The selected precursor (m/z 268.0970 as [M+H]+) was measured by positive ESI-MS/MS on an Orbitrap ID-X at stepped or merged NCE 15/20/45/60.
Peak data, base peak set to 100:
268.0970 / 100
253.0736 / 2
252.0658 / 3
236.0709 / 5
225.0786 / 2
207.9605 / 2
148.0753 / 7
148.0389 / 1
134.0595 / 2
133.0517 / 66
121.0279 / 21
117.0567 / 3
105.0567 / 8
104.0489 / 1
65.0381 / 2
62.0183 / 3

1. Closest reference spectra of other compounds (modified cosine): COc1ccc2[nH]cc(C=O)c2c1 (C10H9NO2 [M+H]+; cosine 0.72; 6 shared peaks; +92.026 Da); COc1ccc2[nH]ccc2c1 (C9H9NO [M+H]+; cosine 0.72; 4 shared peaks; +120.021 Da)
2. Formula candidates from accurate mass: C16H13NO3 (+0.7 ppm), C9H19ClN3O2P (-2.3 ppm), C10H19Cl2N3O (-3.0 ppm); 13 CHNOPSFCl formulas within 5 ppm
3. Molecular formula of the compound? C16H13NO3
4. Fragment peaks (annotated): 252.0658 C15H10NO3+; 236.0709 C15H10NO2+; 105.0567 C7H7N+
5. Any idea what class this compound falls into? Phenylpropanoids and polyketides > Flavonoids > O-methylated flavonoids
6. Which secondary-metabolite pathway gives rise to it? Shikimates and Phenylpropanoids > Flavonoids > Flavones
7. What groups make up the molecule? methoxy; aniline nitrogen; benzene ring
8. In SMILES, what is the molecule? COc1cccc(-c2cc(=O)c3ccccc3o2)c1N
9. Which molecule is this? 2-(2-amino-3-methoxyphenyl)-4H-1-benzopyran-4-one
10. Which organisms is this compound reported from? Pestalotiopsis neglecta
